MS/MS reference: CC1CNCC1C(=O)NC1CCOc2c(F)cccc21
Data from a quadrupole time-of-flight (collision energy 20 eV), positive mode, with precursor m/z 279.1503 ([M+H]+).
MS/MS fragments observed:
**big peaks (over 30%)** 129.1029 [C6H13N2O+], 151.0561 [C9H8FO+], 279.1512 [C15H20FN2O2+]
**mid-size peaks (5 to 30%)** 112.0767 [C6H10NO+]
**small peaks (up to 5%)** 100.0767 [C5H10NO+], 123.0612 [C8H8F+]
CCS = 171.8
